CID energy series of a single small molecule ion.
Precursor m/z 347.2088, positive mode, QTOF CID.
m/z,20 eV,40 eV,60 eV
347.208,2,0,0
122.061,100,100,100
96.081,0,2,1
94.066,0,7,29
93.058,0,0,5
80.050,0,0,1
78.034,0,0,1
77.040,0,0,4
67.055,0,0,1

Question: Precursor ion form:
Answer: [M+H]+
Question: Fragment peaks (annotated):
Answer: 122.061 C7H8NO+; 94.066 C6H8N+
Question: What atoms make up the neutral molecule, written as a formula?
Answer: C18H26N4O3
Question: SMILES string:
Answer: Cc1cc(C)c(C(=O)NC(c2nc(C(C)C)no2)C2CCOCC2)[nH]1
Question: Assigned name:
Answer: 3,5-dimethyl-N-[(oxan-4-yl)[3-(propan-2-yl)-1,2,4-oxadiazol-5-yl]methyl]-1H-pyrrole-2-carboxamide
